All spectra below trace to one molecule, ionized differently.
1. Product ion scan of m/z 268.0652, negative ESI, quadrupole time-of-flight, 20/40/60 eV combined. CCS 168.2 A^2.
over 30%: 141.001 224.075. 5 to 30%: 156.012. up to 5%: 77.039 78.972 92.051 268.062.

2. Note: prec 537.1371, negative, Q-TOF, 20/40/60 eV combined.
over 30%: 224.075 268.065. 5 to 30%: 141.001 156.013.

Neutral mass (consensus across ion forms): 269.0725 from 268.0652 as [M-H]-, 269.0722 from 537.1371 as [2M-H]-
1. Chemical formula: C12H15NO4S
2. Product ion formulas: from the [2M-H]- precursor, 268.065 C12H14NO4S-, 224.075 C11H14NO2S-, 156.013 C6H6NO2S-, 141.001 C6H5O2S-
3. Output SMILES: O=C(O)C1CCCN(S(=O)(=O)c2ccccc2)C1
